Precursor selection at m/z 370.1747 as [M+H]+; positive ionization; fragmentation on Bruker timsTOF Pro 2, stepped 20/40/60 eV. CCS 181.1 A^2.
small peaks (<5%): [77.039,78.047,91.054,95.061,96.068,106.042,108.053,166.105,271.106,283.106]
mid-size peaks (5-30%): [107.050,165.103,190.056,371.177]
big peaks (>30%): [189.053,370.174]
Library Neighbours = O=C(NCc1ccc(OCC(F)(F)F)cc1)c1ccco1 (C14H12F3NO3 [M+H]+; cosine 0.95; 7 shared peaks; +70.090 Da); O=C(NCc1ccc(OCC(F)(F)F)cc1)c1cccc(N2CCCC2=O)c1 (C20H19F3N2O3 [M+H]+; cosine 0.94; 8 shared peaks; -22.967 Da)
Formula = C18H22F3N3O2
Precursor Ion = C18H23F3N3O2+
Fragments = 189.053 C9H8F3O+, 107.050 C7H7O+
Smiles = Cn1ccnc1C1OCCCC1NCc1ccc(OCC(F)(F)F)cc1
